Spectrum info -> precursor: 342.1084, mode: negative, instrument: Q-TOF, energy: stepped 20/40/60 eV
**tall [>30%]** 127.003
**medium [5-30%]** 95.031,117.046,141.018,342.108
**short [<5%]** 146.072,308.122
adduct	[M-H]-
neutral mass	343.1155
formula	C18H18FN3OS
precursor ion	C18H17FN3OS-
smiles	CCn1c(CNC(=O)CSc2ccc(F)cc2)nc2ccccc21
